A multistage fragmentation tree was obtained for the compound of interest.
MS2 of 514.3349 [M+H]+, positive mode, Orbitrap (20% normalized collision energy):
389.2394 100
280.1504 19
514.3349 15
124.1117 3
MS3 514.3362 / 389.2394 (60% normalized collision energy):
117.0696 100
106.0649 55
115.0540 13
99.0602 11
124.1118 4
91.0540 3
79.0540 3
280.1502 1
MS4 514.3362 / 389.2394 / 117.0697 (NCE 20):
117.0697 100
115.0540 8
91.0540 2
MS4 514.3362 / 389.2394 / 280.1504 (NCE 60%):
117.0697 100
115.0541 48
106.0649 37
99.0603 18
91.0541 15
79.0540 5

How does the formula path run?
C29H42F2N5O+, minus C6H11N3 gives C23H31F2N2O+, minus C14H22F2N2O gives C9H9+
C29H42F2N5O+, minus C6H11N3 gives C23H31F2N2O+, minus C7H11N gives C16H20F2NO+
1. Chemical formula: C29H41F2N5O
2. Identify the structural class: Alkaloids and derivatives / Tropane alkaloids
3. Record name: Maraviroc
4. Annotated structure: Cc1nnc(C(C)C)n1C1CC2CCC(C1)N2CCC(NC(=O)C1CCC(F)(F)CC1)c1ccccc1
